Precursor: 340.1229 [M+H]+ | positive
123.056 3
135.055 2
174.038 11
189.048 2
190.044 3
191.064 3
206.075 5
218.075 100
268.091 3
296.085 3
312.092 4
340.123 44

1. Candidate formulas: C17H17N5OS (+0.7 ppm), C13H23Cl2F4N (+3.7 ppm), C17H22FNOS2 (+8.7 ppm), C14H27ClNO2PS (-9.6 ppm); 64 CHNOPSFCl formulas within 10 ppm
2. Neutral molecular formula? C17H17N5OS
3. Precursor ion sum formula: C17H18N5OS+
4. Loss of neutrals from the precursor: C2H4 (ethylene) to 312.092
5. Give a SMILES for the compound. O=c1[nH]cnc2c1CCN(c1ncnc3sc4c(c13)CCCC4)C2
6. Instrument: Bruker timsTOF Pro 2
7. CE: 40 eV
8. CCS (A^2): 181.6
